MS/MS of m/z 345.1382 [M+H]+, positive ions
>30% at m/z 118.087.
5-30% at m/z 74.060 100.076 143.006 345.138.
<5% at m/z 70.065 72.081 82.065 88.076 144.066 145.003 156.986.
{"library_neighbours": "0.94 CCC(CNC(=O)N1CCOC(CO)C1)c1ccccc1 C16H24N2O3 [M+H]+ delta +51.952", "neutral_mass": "344.1303", "candidate_formulas": "C11H19F3N4O5 (+0.5 ppm), C16H22ClFN2O3 (+1.8 ppm), C15H22FN2O4P (+2.3 ppm), C13H22F2O8 (+7.7 ppm), C10H20F3N6O2P (-8.2 ppm); 72 CHNOPSFCl formulas within 10 ppm", "formula": "C16H22ClFN2O3", "smiles": "CC(C)(CNC(=O)N1CCOC(CO)C1)c1ccc(F)cc1Cl", "instrument": "Bruker timsTOF Pro 2", "collision_energy": "stepped 20/40/60 eV", "ccs": "170.8"}
